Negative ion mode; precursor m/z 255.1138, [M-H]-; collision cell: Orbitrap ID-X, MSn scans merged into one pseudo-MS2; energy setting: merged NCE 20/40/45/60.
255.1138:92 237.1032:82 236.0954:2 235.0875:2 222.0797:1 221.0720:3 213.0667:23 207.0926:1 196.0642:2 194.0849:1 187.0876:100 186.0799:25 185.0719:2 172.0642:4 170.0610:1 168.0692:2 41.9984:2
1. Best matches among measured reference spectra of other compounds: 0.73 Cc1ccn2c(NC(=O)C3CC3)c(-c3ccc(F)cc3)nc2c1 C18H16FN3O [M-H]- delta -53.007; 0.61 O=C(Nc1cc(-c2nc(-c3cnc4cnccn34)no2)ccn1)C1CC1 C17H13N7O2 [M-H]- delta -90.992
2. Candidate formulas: C15H16N2O2 (-0.4 ppm), C7H18ClFN6O (-1.5 ppm), C7H20N4O4S (+2.1 ppm); 11 CHNOPSFCl formulas within 5 ppm
3. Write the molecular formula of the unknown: C15H16N2O2
4. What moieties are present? amide, benzene ring, pyridine
5. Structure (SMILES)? Cc1cc2[nH]c(=O)cc(C)c2cc1NC(=O)C1CC1
